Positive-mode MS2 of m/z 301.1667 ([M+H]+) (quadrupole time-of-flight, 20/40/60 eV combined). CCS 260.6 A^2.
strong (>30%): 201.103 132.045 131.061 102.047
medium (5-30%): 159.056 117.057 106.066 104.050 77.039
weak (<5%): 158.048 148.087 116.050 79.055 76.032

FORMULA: C16H20N4O2
SMILES: CCCc1nc(C(NC(=O)NC2CC2)c2ccccc2)no1
